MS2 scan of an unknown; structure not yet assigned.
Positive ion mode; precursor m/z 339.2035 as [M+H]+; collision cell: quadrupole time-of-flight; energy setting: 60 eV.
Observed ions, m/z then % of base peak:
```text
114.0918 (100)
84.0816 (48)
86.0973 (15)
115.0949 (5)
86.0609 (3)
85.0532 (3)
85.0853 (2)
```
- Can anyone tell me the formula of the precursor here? C16H27N4O4+
- Peak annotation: 114.0918 C6H12NO+, 86.0973 C5H12N+, 86.0609 C4H8NO+, 84.0816 C5H10N+
- The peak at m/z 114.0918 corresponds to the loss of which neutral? C10H15N3O3
- Empirical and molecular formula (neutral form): C16H26N4O4
- Write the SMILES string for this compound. C1OCCN(CC)C1C(=O)N1CC(OCc2nnc(C(C)C)o2)C1
